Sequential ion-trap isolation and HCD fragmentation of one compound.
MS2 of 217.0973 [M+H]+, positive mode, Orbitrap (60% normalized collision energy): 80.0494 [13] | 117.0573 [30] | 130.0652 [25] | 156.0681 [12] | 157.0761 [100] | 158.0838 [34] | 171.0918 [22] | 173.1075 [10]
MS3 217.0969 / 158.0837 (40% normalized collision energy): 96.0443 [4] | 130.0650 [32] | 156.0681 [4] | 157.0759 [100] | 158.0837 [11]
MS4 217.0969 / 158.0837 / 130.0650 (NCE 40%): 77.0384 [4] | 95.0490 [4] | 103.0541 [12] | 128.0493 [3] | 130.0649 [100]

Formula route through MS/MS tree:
C12H13N2O2+, minus C2H3O2 gives C10H10N2+, minus CH2N gives C9H8N+
1. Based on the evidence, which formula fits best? C12H12N2O2
2. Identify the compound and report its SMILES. Cc1cc(C(=O)O)c(C)n1-c1cccnc1
3. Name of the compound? 2,5-dimethyl-1-(pyridin-3-yl)-1H-pyrrole-3-carboxylic acid
